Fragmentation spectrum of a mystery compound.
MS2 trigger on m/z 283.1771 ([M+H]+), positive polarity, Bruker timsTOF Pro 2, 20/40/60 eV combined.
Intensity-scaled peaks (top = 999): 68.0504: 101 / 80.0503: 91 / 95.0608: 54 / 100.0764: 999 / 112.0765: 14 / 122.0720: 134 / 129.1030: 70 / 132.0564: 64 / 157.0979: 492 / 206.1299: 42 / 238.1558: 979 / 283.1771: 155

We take [M+H]+, so the intact neutral weighs 283.1771 - 1.0073 = 282.1698 Da.
Formula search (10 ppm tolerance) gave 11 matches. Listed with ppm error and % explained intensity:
C10H23FN4O4 -1.8 ppm, 69%
C13H22N4O3 +2.2 ppm, 98%
C11H27N2O4P -3.6 ppm, 35%
C8H23ClN8O +5.3 ppm, 69%
Scoring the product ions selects C13H22N4O3 (mass error +2.2 ppm, RDBE 5).
Breaking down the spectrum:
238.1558 C12H20N3O2+, loss of formamide (or NH3 + CO) (CH3NO)
157.0979 C7H13N2O2+, loss of C6H10N2O
122.0720 C6H8N3+, loss of C7H15NO3
100.0764 C5H10NO+, loss of C8H13N3O2
68.0504 C4H6N+, loss of C9H17N3O3
In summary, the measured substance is COC1CC(C(N)=O)N(Cc2noc(C(C)(C)C)n2)C1, of composition C13H22N4O3.
